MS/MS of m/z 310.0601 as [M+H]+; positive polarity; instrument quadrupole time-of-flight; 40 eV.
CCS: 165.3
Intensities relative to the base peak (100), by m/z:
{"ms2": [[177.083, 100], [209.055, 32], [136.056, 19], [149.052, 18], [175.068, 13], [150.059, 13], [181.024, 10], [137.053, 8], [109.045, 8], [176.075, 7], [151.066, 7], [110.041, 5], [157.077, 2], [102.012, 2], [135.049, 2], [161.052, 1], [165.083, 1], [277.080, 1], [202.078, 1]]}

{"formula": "C12H12FN5S2", "name": "5-{[(1-ethyl-4-fluoro-1H-1,3-benzodiazol-2-yl)methyl]sulfanyl}-1,3,4-thiadiazol-2-amine", "smiles": "CCn1c(CSc2nnc(N)s2)nc2c(F)cccc21"}
